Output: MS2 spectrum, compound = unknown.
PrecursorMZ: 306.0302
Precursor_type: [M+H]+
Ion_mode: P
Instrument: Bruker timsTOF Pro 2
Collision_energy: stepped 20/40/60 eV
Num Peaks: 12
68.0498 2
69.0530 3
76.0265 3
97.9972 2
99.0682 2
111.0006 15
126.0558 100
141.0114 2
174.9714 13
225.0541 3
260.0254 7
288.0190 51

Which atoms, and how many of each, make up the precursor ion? C12H14Cl2NO4+
Molecular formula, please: C12H13Cl2NO4
Structure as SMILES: CC(CNC(=O)COc1ccc(Cl)cc1Cl)C(=O)O
